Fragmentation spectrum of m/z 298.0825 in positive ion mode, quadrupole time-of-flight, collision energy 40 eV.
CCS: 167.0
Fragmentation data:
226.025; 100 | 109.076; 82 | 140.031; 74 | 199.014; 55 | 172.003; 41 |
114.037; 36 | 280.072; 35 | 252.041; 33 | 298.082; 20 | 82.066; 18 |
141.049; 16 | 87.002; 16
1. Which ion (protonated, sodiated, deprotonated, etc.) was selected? [M+H]+
2. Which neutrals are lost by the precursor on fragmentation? H2O (water) to 280.072
3. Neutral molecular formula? C13H13F2N3OS
4. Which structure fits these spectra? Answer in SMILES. c1c(F)cc(F)cc1-c1nsc(N2CCC(O)CC2)n1
5. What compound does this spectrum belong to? 1-[3-(3,5-difluorophenyl)-1,2,4-thiadiazol-5-yl]piperidin-4-ol
